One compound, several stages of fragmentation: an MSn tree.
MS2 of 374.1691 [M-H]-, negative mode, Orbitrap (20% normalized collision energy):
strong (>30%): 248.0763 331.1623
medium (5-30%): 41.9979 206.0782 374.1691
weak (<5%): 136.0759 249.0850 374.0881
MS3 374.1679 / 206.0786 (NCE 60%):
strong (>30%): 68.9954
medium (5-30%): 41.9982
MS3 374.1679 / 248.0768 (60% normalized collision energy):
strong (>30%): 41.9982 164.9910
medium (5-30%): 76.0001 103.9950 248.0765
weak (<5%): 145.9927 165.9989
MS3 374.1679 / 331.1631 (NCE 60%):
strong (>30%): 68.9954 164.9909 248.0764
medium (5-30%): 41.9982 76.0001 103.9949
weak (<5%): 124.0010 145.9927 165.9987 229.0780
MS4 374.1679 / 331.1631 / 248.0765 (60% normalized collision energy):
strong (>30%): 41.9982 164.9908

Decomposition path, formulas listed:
C17H23F3N3O3-, minus CHNO gives C16H22F3N2O2-
Formula	C17H24F3N3O3
Smiles	O=C(NC1(C(F)(F)F)NC(=O)N(C2CCCCC2)C1=O)C1CCCCC1
